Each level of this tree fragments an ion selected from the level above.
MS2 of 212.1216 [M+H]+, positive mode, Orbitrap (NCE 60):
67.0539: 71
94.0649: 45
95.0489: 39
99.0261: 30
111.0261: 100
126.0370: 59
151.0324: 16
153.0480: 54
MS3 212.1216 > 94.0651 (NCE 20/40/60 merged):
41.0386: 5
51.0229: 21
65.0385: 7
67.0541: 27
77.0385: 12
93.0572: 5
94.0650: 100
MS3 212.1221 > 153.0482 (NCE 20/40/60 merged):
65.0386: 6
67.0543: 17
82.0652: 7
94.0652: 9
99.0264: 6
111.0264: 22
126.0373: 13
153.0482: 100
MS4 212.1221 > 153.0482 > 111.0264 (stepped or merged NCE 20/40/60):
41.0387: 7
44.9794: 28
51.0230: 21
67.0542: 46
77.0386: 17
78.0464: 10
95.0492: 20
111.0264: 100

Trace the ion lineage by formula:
C10H18N3S+ -(C3H9N)-> C7H9N2S+ -(CH2N2)-> C6H7S+
Formula: C10H17N3S
Class: Amines
Smiles: CCCNC1CCc2nc(N)sc2C1
